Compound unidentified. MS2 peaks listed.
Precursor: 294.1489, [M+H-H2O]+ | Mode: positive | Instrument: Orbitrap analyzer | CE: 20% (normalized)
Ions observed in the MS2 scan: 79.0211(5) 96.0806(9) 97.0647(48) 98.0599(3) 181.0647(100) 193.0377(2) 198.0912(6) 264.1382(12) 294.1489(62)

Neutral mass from [M+H-H2O]+: 294.1489 + 17.0033 = 311.1522 Da.
Got 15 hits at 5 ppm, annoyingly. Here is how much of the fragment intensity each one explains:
C19H21NO3 +0.1 ppm, 96%
C10H23FN5O3P -0.2 ppm, 96%
C11H23ClFN5O2 -0.8 ppm, 96%
C9H19F2N7O3 +1.4 ppm, 96%
Result: C19H21NO3 (+0.1 ppm, RDBE 10). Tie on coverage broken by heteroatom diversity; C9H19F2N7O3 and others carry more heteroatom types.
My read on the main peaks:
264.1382 C18H18NO+, loss of formaldehyde (CH2O)
198.0912 C13H12NO+, loss of C6H8O
181.0647 C13H9O+, loss of C6H11NO
97.0647 C6H9O+, loss of C13H11NO
96.0806 C6H10N+, loss of C13H10O2
Candidate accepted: C1CC(O)(CNC(=O)c2ccc(-c3ccccc3)cc2)CCO1, C19H21NO3.
